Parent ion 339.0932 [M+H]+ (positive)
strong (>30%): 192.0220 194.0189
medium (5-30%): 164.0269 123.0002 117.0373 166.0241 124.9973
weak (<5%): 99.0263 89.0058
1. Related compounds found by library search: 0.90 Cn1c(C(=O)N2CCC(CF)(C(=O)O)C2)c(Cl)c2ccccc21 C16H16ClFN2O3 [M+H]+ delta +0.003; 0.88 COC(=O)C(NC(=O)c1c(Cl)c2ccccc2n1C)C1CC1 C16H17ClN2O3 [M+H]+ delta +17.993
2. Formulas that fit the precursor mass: C16H19ClN2O2S (+1.0 ppm), C12H17F2N2O5P (+4.8 ppm), C17H17F2O3P (-7.1 ppm), C16H16ClFN2O3 (+7.6 ppm), C13H14F4N2O4 (-9.0 ppm); 101 CHNOPSFCl formulas within 10 ppm
3. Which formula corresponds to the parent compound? C16H19ClN2O2S
4. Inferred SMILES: CN(C(=O)c1c(Cl)c2ccccc2n1C)C1CCS(=O)CC1
5. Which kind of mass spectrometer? Bruker timsTOF Pro 2
6. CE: 40 eV
7. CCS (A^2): 175.2
